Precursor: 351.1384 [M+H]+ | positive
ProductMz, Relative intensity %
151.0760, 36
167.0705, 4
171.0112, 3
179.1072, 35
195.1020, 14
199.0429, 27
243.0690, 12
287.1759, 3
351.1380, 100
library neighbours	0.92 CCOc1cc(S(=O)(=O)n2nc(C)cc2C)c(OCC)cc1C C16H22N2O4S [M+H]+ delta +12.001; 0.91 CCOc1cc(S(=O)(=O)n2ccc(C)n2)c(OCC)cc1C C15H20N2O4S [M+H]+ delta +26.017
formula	C17H22N2O4S
fragments	243.0690 C11H15O4S+; 199.0429 C9H11O3S+; 179.1072 C11H15O2+; 151.0760 C9H11O2+
smiles	O(CC)c1cc(S(=O)(=O)Nc2ncccc2C)c(OCC)cc1C
instrument	Bruker timsTOF Pro 2
collision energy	20 eV
ccs	183.0
